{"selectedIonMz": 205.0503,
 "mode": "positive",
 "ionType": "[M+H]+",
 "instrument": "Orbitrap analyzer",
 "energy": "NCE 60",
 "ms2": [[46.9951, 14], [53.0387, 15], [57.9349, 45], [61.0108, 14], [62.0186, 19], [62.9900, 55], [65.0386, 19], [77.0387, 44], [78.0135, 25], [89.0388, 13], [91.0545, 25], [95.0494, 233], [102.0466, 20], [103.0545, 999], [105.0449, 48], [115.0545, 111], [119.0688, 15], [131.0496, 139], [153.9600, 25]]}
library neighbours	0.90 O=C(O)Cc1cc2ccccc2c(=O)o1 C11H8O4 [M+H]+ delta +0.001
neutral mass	204.0423
formula	C11H8O4
diagnostic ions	77.0387 = phenyl
smiles	Cc1c(C(=O)O)oc(=O)c2ccccc12
